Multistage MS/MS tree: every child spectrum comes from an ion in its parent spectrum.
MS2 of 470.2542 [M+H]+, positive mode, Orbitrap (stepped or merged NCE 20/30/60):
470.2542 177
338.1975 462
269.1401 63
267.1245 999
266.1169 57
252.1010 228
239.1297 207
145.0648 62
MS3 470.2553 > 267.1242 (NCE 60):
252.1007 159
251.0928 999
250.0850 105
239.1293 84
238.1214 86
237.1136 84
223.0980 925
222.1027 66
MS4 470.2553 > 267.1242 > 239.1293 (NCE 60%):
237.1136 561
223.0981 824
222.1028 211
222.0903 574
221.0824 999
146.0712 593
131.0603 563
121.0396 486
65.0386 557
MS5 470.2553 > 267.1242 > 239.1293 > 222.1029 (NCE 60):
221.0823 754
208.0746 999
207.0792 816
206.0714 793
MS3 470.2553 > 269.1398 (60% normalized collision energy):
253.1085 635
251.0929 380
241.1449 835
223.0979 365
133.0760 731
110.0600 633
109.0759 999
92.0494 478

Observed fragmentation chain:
C28H32N5O2+ -(C13H17NO)-> C15H15N4O+ -(CO)-> C14H15N4+ -(H3N)-> C14H12N3+
C28H32N5O2+ -(C13H15NO)-> C15H17N4O+
Question: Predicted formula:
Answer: C28H31N5O2
Question: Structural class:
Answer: Pyrrolopyrimidines
Question: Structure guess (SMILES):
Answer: CC1(C)C(=O)N(C2CCc3c(O)cccc32)c2nc(Nc3cccc(CN4CCCC4)c3)ncc21
